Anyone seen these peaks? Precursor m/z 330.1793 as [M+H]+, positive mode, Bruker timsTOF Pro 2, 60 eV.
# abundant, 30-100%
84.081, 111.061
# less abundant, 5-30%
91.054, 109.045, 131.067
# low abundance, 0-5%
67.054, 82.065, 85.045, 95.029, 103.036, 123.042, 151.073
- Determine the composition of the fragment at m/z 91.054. C7H7+
- Going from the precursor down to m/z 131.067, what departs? C9H14FN3O
- What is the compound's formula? C16H22F3N3O
- Contained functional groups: amide, piperidine, imidazole, trifluoromethyl
- Report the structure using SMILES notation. O=C(C1CCCCC1C(F)(F)F)N1CCCC(n2ccnc2)C1
